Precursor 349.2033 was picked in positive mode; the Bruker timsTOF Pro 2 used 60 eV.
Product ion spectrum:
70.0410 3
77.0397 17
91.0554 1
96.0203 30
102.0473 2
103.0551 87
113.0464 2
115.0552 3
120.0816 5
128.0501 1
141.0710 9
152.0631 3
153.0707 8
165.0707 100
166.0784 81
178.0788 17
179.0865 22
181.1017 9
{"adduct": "[M+H]+", "formula": "C21H24N4O", "smiles": "CC(C)(C)n1cnc(C(=O)NCC(c2ccccc2)c2ccccc2)n1", "name": "1-tert-butyl-N-(2,2-diphenylethyl)-1H-1,2,4-triazole-3-carboxamide"}
